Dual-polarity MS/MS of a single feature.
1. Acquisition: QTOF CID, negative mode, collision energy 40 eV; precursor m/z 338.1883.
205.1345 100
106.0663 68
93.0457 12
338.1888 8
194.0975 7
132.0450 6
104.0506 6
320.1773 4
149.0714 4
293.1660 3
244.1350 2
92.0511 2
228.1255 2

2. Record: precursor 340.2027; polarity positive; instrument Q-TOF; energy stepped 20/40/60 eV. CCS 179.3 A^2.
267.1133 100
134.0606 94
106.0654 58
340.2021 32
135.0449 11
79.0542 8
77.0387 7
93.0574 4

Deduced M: 339.1956 from 338.1883 as [M-H]-; 339.1954 from 340.2027 as [M+H]+.
1. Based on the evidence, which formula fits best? C20H25N3O2
2. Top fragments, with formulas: from the [M-H]- precursor, 320.1773 C20H22N3O-, 205.1345 C12H17N2O-, 132.0450 C8H6NO-, 106.0663 C7H8N-, 104.0506 C7H6N-
3. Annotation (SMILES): c1cc(NC(=O)CCc2ccncc2)c(C)cc1C(=O)NC(C)CC
